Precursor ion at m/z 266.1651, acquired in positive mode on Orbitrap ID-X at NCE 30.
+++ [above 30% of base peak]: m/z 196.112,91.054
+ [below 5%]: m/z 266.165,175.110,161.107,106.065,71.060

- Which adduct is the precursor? [M+H]+
- Give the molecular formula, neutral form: C17H19N3
- Proposed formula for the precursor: C17H20N3+
- Major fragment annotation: 196.112 C14H14N+, 161.107 C10H13N2+, 91.054 C7H7+
- Any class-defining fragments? 91.054 = benzyl/tropylium
- Any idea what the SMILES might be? C1CN=C(CN(Cc2ccccc2)c2ccccc2)N1
- Compound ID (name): antazoline
